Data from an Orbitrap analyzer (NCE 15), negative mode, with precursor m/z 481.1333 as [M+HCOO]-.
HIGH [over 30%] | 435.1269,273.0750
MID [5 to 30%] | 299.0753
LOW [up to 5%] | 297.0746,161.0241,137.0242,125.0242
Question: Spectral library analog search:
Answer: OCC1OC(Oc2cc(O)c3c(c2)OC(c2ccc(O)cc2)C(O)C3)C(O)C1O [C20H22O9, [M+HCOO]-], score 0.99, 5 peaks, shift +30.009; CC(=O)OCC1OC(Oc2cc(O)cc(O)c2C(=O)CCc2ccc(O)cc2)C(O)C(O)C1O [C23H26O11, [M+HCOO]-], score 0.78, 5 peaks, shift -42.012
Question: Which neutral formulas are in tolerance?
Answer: C14H29FN2O8S2 (+0.4 ppm), C17H20N6O8 (+1.9 ppm), C21H24O10 (-4.2 ppm); 133 CHNOPSFCl formulas within 5 ppm
Question: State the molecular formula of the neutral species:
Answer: C21H24O10
Question: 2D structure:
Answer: OCC1OC(Oc2cc(O)c3c(c2)OC(c2ccc(O)cc2)C(O)C3)C(O)C(O)C1O
Question: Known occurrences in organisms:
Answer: Wisteria floribunda
